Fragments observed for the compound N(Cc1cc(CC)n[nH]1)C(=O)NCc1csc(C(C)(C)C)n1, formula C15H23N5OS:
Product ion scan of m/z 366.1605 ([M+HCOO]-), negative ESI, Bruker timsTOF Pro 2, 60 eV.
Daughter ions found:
strong (>30%): 95.061 124.087
medium (5-30%): 169.080
weak (<5%): 67.029
Collision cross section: 199.2
